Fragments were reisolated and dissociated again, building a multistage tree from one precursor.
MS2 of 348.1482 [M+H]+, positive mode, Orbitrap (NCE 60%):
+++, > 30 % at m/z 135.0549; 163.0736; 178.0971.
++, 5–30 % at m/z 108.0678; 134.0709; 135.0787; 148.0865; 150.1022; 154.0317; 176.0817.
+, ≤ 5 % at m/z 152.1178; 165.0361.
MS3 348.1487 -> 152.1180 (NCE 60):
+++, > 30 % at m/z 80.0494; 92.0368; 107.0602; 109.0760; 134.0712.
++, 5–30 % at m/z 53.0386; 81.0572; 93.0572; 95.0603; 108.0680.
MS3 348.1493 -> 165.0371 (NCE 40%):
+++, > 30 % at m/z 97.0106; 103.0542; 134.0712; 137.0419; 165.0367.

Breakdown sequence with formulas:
C16H22N5O2S+ -(C8H8N2O2S)-> C8H14N3+
- What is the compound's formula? C16H21N5O2S
- In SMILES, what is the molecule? Cc1ccc(NC(=O)NCc2nc3c(s2)COCC3)c(N(C)C)n1
